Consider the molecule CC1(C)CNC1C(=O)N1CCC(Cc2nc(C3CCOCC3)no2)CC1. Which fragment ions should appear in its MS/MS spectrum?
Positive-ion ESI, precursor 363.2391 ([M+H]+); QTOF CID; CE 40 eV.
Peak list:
82.065[14]
83.049[76]
84.081[6]
126.091[20]
127.088[13]
252.171[100]
